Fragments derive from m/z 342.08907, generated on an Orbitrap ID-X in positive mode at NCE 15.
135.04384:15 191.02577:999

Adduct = [M+H]+
Candidate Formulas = C19H16ClNO3 (-0.2 ppm), C10H17F5NO4P (+0.8 ppm), C14H13F2N3O5 (-1.6 ppm), C14H25Cl2NS2 (+3.7 ppm); 45 CHNOPSFCl formulas within 5 ppm
Formula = C19H16ClNO3
Smiles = Clc1cccc(-c2ccc(CNCc3ccc4c(c3)OCO4)o2)c1
